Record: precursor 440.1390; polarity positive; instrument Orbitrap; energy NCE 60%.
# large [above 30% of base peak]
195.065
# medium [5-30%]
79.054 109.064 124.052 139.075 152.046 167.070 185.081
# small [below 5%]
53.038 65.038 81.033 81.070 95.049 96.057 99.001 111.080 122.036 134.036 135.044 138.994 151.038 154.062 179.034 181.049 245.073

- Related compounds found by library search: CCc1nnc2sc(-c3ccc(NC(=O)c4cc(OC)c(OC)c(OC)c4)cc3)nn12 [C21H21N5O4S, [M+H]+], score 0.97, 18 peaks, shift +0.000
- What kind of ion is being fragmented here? [M+H]+
- Possible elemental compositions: C21H27ClFN3S2 (-0.4 ppm), C21H21N5O4S (+0.7 ppm), C13H25F3N3O8P (-3.2 ppm), C23H22ClN3O4 (+4.2 ppm); 115 CHNOPSFCl formulas within 5 ppm
- So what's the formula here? C21H21N5O4S
- Groups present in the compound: amide, methoxy, benzene ring
- Structure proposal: COc1cc(C(=O)Nc2ccc(-c3nn4c(C)nnc4s3)cc2C)cc(OC)c1OC
